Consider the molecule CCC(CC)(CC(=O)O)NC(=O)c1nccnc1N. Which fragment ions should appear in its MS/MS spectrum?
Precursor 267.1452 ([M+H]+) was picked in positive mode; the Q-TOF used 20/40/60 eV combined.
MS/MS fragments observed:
[67.030] 2; [94.040] 90; [111.081] 5; [121.051] 5; [122.036] 56; [139.062] 59; [207.125] 5; [267.146] 100
Collision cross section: 165.9
